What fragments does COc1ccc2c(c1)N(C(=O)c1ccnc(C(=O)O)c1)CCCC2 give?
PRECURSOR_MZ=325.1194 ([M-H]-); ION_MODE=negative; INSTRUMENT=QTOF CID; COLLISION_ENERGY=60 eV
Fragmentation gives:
78.0355 | 100
120.0444 | 12
131.0374 | 16
131.0493 | 7
132.0456 | 18
147.0562 | 27
158.0614 | 16
160.0770 | 7
Ion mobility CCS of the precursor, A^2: 177.6
